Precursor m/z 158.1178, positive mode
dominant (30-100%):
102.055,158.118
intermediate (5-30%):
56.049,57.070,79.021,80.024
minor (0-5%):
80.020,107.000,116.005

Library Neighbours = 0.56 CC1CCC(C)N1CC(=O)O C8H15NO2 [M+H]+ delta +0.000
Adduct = [M+H]+
Formula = C8H15NO2
Precursor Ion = C8H16NO2+
Fragments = 102.055 C4H8NO2+, 57.070 C4H9+, 56.049 C3H6N+
Smiles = C(C)(C)(C)N1CCC1C(=O)O
Instrument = Orbitrap ID-X
Collision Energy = 20% (normalized)
